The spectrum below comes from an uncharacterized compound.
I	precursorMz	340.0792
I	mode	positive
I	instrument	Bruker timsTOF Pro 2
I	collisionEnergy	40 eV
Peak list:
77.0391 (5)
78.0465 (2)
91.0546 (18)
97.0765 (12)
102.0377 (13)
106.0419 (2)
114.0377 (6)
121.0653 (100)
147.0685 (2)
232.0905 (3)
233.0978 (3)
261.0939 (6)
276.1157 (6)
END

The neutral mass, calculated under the [M+H]+ assumption, is 340.0792 - 1.0073 = 339.0719 Da.
With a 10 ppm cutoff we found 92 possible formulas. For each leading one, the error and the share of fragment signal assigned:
C14H15ClFN5S -0.4 ppm, 93%
C11H18FN3O4S2 -1.0 ppm, 93%
C9H12F3N7O2S -1.8 ppm, 93%
C14H17N3O3S2 +2.3 ppm, 95%
C10H16F2N5O2PS -3.3 ppm, 93%
Best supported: C14H17N3O3S2, mass error +2.3 ppm, RDBE 8.
Top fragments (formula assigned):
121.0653 C8H9O+, loss of C6H9N3O2S2
91.0546 C7H7+, loss of C7H11N3O3S2; benzyl/tropylium
77.0391 C6H5+, loss of C8H13N3O3S2; phenyl
Bond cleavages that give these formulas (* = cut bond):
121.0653 *Cc1cccc(OC)c1
91.0546 *Cc1cccc(*)c1
77.0391 *c1cccc(*)c1
The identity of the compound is COc1cccc(CS(=O)(=O)c2nnc(N3CCCC3)s2)c1, formula C14H17N3O3S2.
